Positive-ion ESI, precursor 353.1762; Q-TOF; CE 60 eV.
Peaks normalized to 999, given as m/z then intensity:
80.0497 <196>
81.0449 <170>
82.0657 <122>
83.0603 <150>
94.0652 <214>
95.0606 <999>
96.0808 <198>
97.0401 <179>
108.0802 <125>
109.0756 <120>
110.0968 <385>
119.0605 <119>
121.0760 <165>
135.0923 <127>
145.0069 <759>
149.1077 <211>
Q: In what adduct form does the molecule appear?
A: [M+H]+
Q: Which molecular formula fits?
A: C15H24N6O2S
Q: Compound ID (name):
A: 1-methyl-N-{[(2R,3S)-1-methyl-2-(1-methyl-1H-pyrazol-5-yl)piperidin-3-yl]methyl}-1H-pyrazole-4-sulfonamide
Q: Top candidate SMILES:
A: CN1CCCC(CNS(=O)(=O)c2cnn(C)c2)C1c1ccnn1C
